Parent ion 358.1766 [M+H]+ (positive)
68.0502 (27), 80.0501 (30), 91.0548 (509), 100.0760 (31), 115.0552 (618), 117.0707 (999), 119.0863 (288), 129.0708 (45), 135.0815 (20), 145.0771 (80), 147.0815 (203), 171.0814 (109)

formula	C19H23N3O4
fragments	147.0815 C10H11O+; 129.0708 C10H9+; 119.0863 C9H11+; 117.0707 C9H9+; 115.0552 C9H7+; 100.0760 C5H10NO+; 91.0548 C7H7+
smiles	N1(C(=O)COc2ccc3c(c2)CCC3)CC(OC)CC1c1nnc(C)o1
instrument	Bruker timsTOF Pro 2
collision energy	60 eV
ccs	176.5
